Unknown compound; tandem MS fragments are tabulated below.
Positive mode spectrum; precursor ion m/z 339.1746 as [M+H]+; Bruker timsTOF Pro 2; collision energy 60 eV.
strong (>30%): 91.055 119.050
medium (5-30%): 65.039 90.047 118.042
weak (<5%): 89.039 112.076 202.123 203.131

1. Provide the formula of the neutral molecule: C17H26N2O3S
2. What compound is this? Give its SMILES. CC(C)(C)NS(=O)(=O)Cc1cccc(C(=O)N2CCCCC2)c1
